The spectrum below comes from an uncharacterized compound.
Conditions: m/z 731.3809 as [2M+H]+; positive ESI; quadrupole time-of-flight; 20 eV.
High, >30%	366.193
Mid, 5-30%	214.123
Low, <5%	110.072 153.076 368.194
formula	C20H23N5O2
smiles	CC(NC(=O)N1CC(OCc2cccc3ccccc23)C1)c1nncn1C
